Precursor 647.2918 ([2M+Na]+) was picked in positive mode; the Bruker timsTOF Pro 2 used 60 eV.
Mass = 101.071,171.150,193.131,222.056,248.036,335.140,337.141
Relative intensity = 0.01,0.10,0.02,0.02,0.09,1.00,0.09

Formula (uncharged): C15H24N2O3S. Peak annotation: 248.036 C10H11NNaO3S+, 171.150 C9H19N2O+. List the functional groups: sulfone, urea, benzene ring. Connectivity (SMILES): CC(C)C(C)NC(=O)NCCCS(=O)(=O)c1ccccc1. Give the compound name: 1-[3-(benzenesulfonyl)propyl]-3-(3-methylbutan-2-yl)urea.
